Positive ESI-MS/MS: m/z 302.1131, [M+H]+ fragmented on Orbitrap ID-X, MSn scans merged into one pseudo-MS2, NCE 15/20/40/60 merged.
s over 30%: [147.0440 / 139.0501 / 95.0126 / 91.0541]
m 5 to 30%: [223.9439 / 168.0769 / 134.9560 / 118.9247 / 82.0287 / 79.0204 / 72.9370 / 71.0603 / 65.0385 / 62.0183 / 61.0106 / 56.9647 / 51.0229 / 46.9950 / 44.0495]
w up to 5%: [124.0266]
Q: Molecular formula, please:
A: C15H15N3O4
Q: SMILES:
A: c1ccoc1-c1ccc(CNC(=O)c2cn(C)nc2OC)o1
